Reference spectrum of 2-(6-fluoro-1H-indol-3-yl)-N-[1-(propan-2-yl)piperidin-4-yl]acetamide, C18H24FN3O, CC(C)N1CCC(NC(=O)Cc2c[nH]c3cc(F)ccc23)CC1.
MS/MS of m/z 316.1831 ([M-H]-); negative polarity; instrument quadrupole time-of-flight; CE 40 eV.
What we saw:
148.056 100 C9H7FN-
316.182 73 C18H23FN3O-
146.041 63 C9H5FN-
126.035 6 C9H4N-
175.045 6 C10H6FNO-
